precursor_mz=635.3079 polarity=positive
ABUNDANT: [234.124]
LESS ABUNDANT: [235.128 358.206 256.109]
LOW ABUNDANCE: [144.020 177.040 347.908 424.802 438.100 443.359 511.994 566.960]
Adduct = [2M+H]+
Formula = C15H19N5O3
Fragments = 234.124 C12H16N3O2+
Smiles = COc1ncccc1C(=O)N1CCN(C)C(c2nc(C)no2)C1
Instrument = Bruker timsTOF Pro 2
Collision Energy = 40 eV
Ccs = 240.2
